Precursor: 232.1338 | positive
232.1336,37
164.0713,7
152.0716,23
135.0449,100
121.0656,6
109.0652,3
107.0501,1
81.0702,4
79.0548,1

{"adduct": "[M+H-CH3OH]+", "formula": "C15H21NO3", "groups": "amide; methoxy; benzene ring", "smiles": "COc1cccc(C(=O)NCCC2(OC)CCC2)c1", "instrument": "Bruker timsTOF Pro 2", "collision_energy": "20 eV", "ccs": "164.0"}
